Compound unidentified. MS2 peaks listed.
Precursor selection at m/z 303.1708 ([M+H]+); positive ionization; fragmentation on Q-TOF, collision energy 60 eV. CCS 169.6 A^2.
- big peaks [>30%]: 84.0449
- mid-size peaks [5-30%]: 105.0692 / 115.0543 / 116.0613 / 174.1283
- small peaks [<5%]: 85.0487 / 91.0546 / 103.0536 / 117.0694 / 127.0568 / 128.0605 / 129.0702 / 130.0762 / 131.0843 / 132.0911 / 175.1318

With [M+H]+ as the ion type, we get M = 303.1708 - 1.0073 = 302.1635.
Q: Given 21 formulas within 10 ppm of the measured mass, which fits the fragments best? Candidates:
C17H22N2O3 +1.6 ppm, 94%
C11H23N6O2P +5.0 ppm, 87%
C10H19FN8O2 +6.7 ppm, 89%
Taking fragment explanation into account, C17H22N2O3 ranks highest (+1.6 ppm; RDBE 8).
With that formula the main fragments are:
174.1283 C12H16N+, loss of C5H7NO3
129.0702 C10H9+, loss of C7H14N2O3
116.0613 C9H8+, loss of C8H15N2O3
115.0543 C9H7+, loss of C8H16N2O3
105.0692 C8H9+, loss of C9H14N2O3
91.0546 C7H7+, loss of C10H16N2O3; benzyl/tropylium
84.0449 C4H6NO+, loss of C13H17NO2
Substructure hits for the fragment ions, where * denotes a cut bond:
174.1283 *Cc1ccccc1C1CCN(*)CC1
91.0546 *Cc1ccccc1*
84.0449 *C1CCC(=O)N1
It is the C17H22N2O3 compound drawn as N1C(=O)CCC1C(=O)N1CCC(c2ccccc2CO)CC1.
